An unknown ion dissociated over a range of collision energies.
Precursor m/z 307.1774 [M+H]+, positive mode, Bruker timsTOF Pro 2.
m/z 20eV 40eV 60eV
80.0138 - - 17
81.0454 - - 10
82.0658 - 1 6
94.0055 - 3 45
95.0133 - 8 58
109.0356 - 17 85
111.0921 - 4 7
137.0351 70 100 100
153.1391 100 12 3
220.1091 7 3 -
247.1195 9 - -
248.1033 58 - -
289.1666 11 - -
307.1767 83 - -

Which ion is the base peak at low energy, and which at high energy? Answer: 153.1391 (C9H17N2+) and 137.0351 (C6H5N2O2+), respectively.
Q: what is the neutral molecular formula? C15H22N4O3. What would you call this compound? 1-(1-methyl-6-oxo-1,6-dihydropyridazine-3-carbonyl)-N-propylpiperidine-3-carboxamide. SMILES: C1C(C(=O)NCCC)CCCN1C(=O)c1ccc(=O)n(C)n1.
